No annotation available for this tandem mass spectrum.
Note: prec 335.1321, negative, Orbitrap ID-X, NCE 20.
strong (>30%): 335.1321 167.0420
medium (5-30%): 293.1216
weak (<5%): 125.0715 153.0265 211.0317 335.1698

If [M-H]- is correct, the neutral compound is 335.1321 + 1.0073 = 336.1394 Da.
Mass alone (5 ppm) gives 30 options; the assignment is C16H18F2N4O2, error -1.2 ppm, RDBE 9.
Subformula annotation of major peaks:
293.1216 C14H15F2N4O-, loss of ketene (C2H2O)
167.0420 C8H5F2N2-, loss of C8H12N2O2
153.0265 C7H3F2N2-, loss of C9H14N2O2
125.0715 C6H9N2O-, loss of C10H8F2N2O
Structural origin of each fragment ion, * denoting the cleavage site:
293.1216 *N1CCC(NC(=O)Cn2cnc3cc(F)c(F)cc32)CC1
167.0420 *Cn1cnc2cc(F)c(F)cc21
153.0265 *n1cnc2cc(F)c(F)cc21
The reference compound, CC(=O)N1CCC(NC(=O)Cn2cnc3cc(F)c(F)cc32)CC1, has the formula C16H18F2N4O2.
